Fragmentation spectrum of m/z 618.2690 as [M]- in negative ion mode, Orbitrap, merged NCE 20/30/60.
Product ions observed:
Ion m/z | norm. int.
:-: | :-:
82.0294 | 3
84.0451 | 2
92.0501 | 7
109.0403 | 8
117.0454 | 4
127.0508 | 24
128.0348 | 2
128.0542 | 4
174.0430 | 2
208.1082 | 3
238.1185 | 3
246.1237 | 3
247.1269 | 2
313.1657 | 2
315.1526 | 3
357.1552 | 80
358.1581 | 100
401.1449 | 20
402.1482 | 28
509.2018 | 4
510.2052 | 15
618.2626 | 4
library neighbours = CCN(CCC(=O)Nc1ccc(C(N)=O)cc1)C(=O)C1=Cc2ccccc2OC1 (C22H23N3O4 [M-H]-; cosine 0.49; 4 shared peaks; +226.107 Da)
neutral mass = 618.2690
candidate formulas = C33H38N4O8 (-0.8 ppm), C23H48Cl2N8O3S2 (+2.7 ppm), C42H38N2OS (-3.3 ppm), C31H45F3O5S2 (+3.9 ppm), C22H43ClF4N4O9 (+4.8 ppm); 329 CHNOPSFCl formulas within 5 ppm
formula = C33H38N4O8
precursor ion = C33H38N4O8-
smiles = O=C(CCC(NC(=O)OCc1ccccc1)C(=O)O)NCCCCC(NC(=O)OCc1ccccc1)C(=O)Nc1ccccc1
